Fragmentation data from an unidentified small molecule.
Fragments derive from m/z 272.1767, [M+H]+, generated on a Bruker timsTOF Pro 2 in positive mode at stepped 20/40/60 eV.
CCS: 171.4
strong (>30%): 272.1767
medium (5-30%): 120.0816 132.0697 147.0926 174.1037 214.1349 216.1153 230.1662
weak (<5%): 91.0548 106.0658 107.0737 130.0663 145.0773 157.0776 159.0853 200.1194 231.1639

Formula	C16H21N3O
Groups	amide, benzene ring, pyrazole
Smiles	CC(=O)Nc1cc(C(C)(C)C)nn1-c1cccc(C)c1
